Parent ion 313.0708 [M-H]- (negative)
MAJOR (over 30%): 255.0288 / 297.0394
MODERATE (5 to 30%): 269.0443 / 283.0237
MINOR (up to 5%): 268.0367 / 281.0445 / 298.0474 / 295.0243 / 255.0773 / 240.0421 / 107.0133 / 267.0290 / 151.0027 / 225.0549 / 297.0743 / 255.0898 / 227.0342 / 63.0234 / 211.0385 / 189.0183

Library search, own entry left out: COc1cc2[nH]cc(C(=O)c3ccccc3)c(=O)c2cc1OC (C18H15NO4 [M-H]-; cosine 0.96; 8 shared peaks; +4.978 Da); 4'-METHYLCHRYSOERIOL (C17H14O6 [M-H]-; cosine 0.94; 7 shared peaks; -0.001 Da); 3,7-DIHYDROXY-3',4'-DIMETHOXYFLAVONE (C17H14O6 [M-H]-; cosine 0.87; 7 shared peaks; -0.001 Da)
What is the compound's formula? C17H14O6
The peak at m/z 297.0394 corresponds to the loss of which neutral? CH4
How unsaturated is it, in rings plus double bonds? 11
What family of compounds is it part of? Phenylpropanoids and polyketides > Flavonoids
functional_groups: phenol; methoxy; benzene ring
Compound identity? Velutin
Annotated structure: COc1cc(O)c2c(=O)cc(-c3ccc(O)c(OC)c3)oc2c1
Organisms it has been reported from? Lethedon tannensis, Artemisia gmelinii, Vernonanthura nudiflora, Chromolaena meridensis and 10 more
Instrument: Orbitrap ID-X
CE: NCE 60%
